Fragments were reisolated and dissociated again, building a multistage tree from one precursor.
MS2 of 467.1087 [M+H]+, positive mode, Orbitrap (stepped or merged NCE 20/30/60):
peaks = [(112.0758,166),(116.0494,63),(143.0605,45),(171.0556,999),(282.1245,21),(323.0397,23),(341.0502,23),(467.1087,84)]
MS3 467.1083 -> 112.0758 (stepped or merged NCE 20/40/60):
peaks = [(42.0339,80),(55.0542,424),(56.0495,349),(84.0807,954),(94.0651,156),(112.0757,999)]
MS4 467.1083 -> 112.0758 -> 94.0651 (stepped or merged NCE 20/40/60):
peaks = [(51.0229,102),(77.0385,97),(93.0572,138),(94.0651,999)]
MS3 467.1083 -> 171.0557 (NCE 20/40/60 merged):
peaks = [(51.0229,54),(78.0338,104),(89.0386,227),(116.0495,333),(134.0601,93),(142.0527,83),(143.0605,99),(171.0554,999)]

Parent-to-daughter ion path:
C23H24BrN4O2+ -(C17H14BrN3O)-> C6H10NO+ -(H2O)-> C6H8N+
C23H24BrN4O2+ -(C13H17BrN2O)-> C10H7N2O+
Formula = C23H23BrN4O2
Class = Piperidines / N-acylpiperidines
Smiles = Cc1cc(Br)ccc1NC(=O)C1CCN(C(=O)c2cccn2-c2cccnc2)CC1
Name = N-(4-BROMO-2-METHYLPHENYL)-1-[1-(PYRIDIN-3-YL)-1H-PYRROLE-2-CARBONYL]PIPERIDINE-4-CARBOXAMIDE
